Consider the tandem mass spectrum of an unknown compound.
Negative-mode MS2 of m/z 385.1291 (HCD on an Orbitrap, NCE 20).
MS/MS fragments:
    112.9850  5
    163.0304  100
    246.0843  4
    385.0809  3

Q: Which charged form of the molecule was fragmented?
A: [M-H]-
Q: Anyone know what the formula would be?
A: C17H18F4N4O2
Q: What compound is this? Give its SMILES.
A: O=C(NCC(F)(F)F)C1CCN(Cc2noc(-c3ccc(F)cc3)n2)CC1
Q: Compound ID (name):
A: 1-{[5-(4-fluorophenyl)-1,2,4-oxadiazol-3-yl]methyl}-N-(2,2,2-trifluoroethyl)piperidine-4-carboxamide
